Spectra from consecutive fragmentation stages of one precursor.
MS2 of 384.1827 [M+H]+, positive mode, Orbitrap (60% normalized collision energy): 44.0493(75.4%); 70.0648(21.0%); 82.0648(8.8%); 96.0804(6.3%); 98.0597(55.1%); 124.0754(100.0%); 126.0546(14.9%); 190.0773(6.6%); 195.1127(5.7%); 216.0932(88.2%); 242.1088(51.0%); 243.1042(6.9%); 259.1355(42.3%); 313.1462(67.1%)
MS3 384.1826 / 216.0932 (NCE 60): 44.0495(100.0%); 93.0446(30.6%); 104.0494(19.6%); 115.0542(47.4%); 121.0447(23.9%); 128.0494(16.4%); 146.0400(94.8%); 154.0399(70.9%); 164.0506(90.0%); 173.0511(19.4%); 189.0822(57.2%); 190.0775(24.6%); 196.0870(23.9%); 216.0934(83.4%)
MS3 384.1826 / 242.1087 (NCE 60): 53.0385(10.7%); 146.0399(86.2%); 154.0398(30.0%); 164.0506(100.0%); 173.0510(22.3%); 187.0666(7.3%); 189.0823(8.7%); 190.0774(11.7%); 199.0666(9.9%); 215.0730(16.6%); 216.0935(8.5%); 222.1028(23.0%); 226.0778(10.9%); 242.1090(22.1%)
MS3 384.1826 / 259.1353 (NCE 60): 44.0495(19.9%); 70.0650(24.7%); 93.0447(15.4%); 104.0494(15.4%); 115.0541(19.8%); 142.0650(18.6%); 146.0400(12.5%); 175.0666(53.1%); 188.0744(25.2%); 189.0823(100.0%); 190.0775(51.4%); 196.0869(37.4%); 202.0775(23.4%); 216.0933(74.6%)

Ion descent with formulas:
C20H23FN5O2+, minus C8H12N2O2 gives C12H11FN3+
C20H23FN5O2+, minus C6H10N2O2 gives C14H13FN3+
C20H23FN5O2+, minus C6H7NO2 gives C14H16FN4+
Q: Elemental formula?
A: C20H22FN5O2
Q: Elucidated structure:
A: CN1CC(C(=O)N2CCN(c3ncnc(-c4ccccc4)c3F)CC2)CC1=O
